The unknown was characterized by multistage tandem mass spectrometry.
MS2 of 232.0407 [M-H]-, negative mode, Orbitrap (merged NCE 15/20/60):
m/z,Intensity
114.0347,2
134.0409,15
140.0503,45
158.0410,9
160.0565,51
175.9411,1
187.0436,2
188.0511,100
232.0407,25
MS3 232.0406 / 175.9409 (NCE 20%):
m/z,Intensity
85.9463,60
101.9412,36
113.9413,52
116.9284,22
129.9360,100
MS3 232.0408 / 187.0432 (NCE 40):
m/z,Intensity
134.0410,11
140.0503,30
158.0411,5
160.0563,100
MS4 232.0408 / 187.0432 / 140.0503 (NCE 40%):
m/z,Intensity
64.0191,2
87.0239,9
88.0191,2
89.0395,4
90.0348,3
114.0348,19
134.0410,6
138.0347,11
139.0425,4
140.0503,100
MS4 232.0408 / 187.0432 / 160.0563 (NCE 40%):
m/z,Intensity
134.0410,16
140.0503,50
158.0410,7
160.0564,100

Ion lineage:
C12H7FNO3-, minus CHO2 gives C11H6FNO-, minus CFO gives C10H6N-
Formula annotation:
C12H8FNO3
Structure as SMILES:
O=C(O)c1ccc(=O)n(-c2cccc(F)c2)c1
What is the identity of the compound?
1-(3-fluorophenyl)-6-oxo-1,6-dihydropyridine-3-carboxylic acid
